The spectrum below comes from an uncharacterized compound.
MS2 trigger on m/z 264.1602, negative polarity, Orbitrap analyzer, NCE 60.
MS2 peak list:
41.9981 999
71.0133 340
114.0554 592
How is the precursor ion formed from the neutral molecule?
[M-H]-
Formula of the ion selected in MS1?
C15H22NO3-
Can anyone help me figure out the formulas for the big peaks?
114.0554 C5H8NO2-, 71.0133 C3H3O2-, 41.9981 CNO-
Composition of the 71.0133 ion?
C3H3O2-
Which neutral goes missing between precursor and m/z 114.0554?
C10H14O
Elemental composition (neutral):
C15H23NO3
Calculate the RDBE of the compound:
5
Canonical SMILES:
CC(C)=CC1C(C(=O)NC2CC(C(=O)O)C2)C1(C)C
